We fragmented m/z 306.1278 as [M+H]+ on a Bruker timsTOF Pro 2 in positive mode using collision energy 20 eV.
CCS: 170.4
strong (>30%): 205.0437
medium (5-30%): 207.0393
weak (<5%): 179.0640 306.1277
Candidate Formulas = C10H14F3N7O (-2.2 ppm), C15H19N3O2S (+2.4 ppm), C10H17F2N7S (-9.5 ppm), C8H20FN3O8 (-9.6 ppm); 39 CHNOPSFCl formulas within 10 ppm
Formula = C15H19N3O2S
Fragments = 205.0437 C10H9N2OS+, 179.0640 C9H11N2S+
Rdbe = 8
Smiles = Cc1cc(C(=O)N(CCO)C2CC2)c(C)n1-c1nccs1
